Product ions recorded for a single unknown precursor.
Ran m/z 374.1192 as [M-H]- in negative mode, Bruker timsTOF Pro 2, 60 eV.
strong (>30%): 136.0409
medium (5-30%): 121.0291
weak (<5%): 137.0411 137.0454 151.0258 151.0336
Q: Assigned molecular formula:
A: C18H21N3O4S
Q: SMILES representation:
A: CN1CCN(S(=O)(=O)Cc2ccc([N+](=O)[O-])cc2)C(c2ccccc2)C1
Q: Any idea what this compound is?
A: 4-methyl-1-[(4-nitrophenyl)methanesulfonyl]-2-phenylpiperazine
